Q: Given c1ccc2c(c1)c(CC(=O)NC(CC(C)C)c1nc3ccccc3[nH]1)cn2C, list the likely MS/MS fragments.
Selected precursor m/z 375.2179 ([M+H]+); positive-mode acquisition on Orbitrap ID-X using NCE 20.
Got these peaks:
{144.0808, 0.111} "C10H10N+"; {172.0757, 0.038} "C11H10NO+"; {187.1229, 0.570} "C12H15N2+"; {204.1494, 0.149} "C12H18N3+"; {214.0863, 0.071}; {375.2175, 1.000} "C23H27N4O+"
